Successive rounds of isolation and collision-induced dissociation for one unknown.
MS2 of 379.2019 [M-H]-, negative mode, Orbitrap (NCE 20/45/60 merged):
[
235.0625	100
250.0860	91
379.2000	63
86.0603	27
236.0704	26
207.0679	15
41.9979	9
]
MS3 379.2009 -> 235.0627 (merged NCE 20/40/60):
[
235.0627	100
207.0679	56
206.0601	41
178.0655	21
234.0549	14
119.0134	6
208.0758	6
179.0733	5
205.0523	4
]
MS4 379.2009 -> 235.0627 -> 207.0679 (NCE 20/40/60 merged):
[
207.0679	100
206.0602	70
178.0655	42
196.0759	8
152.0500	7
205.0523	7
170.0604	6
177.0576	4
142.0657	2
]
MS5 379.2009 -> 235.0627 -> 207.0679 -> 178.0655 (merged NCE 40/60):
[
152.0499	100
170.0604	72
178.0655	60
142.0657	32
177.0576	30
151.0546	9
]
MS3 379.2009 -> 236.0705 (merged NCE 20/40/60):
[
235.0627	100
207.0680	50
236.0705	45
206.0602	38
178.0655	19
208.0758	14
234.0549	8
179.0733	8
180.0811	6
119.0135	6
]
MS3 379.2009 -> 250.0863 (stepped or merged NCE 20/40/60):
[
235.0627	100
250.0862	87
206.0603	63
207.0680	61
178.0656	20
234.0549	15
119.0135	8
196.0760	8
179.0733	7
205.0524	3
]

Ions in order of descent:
C23H27N2O3- -(C7H15NO)-> C16H12NO2-
1. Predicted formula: C23H28N2O3
2. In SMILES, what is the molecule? c1cc(OCC)c(OC)cc1C(CNC(=O)CCC)c1c[nH]c2ccccc12
